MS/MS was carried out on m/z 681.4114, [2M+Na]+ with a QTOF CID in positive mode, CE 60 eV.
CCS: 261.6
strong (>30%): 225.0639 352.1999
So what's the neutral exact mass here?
329.2103
Write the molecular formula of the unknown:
C19H27N3O2
Can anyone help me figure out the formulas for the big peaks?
352.1999 C19H27N3NaO2+; 225.0639 C11H10N2NaO2+
Report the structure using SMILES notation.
CC(C)C(C)N(C(=O)NCC1CC(=O)Nc2ccccc21)C1CC1
